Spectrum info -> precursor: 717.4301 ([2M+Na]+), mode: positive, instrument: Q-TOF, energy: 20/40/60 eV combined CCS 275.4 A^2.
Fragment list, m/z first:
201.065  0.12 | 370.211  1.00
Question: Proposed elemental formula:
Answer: C19H29N3O3
Question: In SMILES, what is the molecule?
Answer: C(C)OC1CC(N(C)C(=O)NCc2ccc(C)n(C)c2=O)C12CCC2
